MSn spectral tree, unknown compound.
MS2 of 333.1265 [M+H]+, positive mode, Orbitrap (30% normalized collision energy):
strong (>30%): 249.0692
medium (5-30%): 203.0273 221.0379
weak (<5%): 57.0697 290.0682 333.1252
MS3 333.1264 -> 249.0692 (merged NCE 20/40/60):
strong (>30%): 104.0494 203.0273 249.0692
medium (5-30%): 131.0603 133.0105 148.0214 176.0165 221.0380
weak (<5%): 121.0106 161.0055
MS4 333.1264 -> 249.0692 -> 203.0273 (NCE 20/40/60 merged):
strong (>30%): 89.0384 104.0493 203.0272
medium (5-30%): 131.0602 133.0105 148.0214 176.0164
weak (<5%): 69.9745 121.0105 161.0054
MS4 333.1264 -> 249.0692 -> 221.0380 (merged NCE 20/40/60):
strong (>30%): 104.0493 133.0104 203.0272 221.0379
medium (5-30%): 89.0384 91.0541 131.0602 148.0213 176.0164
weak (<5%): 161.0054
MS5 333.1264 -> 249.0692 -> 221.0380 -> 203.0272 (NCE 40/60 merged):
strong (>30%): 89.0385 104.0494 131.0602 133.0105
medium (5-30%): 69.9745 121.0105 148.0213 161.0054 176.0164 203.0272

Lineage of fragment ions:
C17H21N2O3S+ -(C5H8O)-> C12H13N2O2S+ -(C2H6O)-> C10H7N2OS+
C17H21N2O3S+ -(C5H8O)-> C12H13N2O2S+ -(C2H4)-> C10H9N2O2S+ -(H2O)-> C10H7N2OS+
Which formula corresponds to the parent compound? C17H20N2O3S
Canonical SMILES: O(CC)C(=O)c1sc(NC(=O)CCCC)nc1-c1ccccc1
